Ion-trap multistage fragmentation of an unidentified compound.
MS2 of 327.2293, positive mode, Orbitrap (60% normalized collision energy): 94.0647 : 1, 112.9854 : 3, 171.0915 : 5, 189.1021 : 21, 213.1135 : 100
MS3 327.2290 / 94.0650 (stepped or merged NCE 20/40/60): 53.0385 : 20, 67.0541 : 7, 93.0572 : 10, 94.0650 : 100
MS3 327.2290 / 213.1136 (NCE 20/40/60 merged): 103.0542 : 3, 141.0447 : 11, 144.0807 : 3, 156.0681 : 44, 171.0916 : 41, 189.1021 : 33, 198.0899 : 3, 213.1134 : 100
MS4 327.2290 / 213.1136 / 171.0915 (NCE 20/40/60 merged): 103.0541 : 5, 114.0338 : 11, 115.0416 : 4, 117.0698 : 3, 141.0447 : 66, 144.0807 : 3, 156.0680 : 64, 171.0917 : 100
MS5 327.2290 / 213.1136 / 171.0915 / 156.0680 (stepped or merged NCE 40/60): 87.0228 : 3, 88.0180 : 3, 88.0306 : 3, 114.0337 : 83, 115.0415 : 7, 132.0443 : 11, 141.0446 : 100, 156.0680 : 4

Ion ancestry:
C18H27N6+, minus C12H19N5 gives C6H8N+
C18H27N6+, minus C6H14N2 gives C12H13N4+, minus CH2N2 gives C11H11N2+, minus CH3 gives C10H8N2+
Ionization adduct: [M+H]+. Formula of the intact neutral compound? C18H26N6. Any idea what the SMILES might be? CCCCN1CN=C(Nc2nc(C)c3cc(CC)ccc3n2)NC1.
